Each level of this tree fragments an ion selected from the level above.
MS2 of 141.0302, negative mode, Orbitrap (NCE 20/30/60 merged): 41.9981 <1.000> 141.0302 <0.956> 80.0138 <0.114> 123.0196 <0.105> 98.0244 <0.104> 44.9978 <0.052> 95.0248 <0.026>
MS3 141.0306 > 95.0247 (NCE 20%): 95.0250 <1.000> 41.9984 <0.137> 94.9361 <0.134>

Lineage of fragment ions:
C5H5N2O3- -(CH2O2)-> C4H3N2O-
- Which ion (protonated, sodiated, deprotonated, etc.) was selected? [M-H]-
- What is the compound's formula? C5H6N2O3
- Chemotaxonomic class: Diazines / Pyrimidines and pyrimidine derivatives
- Exam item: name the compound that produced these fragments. 5-Hydroxymethyluracil
- Give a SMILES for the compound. O=c1[nH]cc(CO)c(=O)[nH]1
